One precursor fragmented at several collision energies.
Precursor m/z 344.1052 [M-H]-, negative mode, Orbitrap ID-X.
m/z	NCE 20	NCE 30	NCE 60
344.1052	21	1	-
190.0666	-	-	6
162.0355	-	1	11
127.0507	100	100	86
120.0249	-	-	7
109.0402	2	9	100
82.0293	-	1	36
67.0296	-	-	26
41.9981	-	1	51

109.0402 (C5H5N2O-) becomes the base peak at high energy, while 127.0507 (C5H7N2O2-) holds that role at low energy.
Which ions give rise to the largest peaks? 127.0507 C5H7N2O2-; 109.0402 C5H5N2O-; 82.0293 C4H4NO-; 67.0296 C3H3N2-; 41.9981 CNO-. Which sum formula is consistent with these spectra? C17H16FN3O4. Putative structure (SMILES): O=C1CCC(NC(=O)CCc2ncc(-c3ccc(F)cc3)o2)C(=O)N1.
